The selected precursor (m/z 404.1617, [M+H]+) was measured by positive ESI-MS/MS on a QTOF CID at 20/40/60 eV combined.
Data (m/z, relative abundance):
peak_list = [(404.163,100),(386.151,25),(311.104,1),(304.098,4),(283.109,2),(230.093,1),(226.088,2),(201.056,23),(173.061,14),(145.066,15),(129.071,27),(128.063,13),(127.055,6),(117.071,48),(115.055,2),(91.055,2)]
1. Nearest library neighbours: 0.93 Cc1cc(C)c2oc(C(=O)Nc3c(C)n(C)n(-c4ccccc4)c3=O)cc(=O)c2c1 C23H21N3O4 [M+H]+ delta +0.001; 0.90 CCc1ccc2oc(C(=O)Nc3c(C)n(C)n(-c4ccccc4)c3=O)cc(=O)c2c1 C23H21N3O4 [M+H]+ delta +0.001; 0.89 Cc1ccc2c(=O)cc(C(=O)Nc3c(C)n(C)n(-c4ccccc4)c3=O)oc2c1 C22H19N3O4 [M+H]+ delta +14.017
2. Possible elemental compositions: C23H21N3O4 (+3.0 ppm), C20H25ClF3NO2 (+4.5 ppm), C22H27Cl2N3 (-9.4 ppm); 126 CHNOPSFCl formulas within 10 ppm
3. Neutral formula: C23H21N3O4
4. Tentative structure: Cc1ccc2c(=O)cc(C(=O)Nc3c(C)n(C)n(-c4ccccc4)c3=O)oc2c1C
